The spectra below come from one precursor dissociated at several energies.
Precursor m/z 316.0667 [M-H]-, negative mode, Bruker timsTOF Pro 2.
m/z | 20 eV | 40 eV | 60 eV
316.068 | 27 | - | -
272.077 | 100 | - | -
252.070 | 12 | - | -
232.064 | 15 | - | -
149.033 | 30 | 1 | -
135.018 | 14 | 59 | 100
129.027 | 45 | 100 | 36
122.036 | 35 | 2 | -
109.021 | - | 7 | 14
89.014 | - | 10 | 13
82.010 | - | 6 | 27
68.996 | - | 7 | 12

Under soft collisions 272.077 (C10H9F3N5O-) leads; under hard collisions 135.018 (C4H2F3N2-) leads.
Formula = C11H10F3N5O3
Smiles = n1cc(NC(=O)Cn2ccc(C(F)(F)F)n2)cn1CC(=O)O
Name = 2-(4-{2-[3-(trifluoromethyl)-1H-pyrazol-1-yl]acetamido}-1H-pyrazol-1-yl)acetic acid
